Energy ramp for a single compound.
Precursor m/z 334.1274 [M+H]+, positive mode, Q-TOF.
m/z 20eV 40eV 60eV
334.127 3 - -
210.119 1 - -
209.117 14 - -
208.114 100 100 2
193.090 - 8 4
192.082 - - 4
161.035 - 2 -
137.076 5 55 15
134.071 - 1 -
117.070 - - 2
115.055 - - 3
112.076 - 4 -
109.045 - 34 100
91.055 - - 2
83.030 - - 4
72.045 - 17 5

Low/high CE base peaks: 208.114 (C12H15FNO+) / 109.045 (C7H6F+).
Interpreted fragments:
208.114 C12H15FNO+, 137.076 C9H10F+, 109.045 C7H6F+, 72.045 C3H6NO+
What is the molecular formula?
C18H20FNO2S
Annotation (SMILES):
S(=O)(CCNC(=O)C(C)(C)c1ccccc1F)c1ccccc1
Name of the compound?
N-[2-(benzenesulfinyl)ethyl]-2-(2-fluorophenyl)-2-methylpropanamide
